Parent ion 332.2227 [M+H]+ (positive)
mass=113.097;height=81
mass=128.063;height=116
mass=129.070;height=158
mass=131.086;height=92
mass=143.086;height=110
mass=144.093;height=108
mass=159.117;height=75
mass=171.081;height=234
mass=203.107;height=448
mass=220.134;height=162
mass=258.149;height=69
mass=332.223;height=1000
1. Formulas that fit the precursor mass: C13H29N7OS (0.0 ppm), C17H30FNO4 (-1.4 ppm), C20H29NO3 (+2.1 ppm), C14H30N5O2P (+5.2 ppm), C18H28F3NO (+9.4 ppm); 13 CHNOPSFCl formulas within 10 ppm
2. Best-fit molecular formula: C20H29NO3
3. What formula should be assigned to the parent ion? C20H30NO3+
4. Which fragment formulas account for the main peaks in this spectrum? 220.134 C13H18NO2+; 203.107 C13H15O2+; 171.081 C12H11O+; 129.070 C10H9+; 128.063 C10H8+
5. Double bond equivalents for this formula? 7
6. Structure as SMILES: C(C)C1CC(NCC2CCCc3ccc(C(=O)OC)cc32)CCO1
7. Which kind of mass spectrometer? Bruker timsTOF Pro 2
8. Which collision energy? 20/40/60 eV combined
9. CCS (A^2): 182.7
